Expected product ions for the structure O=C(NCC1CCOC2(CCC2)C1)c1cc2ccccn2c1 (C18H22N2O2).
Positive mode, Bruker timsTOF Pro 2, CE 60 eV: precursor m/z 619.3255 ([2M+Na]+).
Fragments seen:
144.043[100]
321.157[28]
289.037[21]
116.046[8]
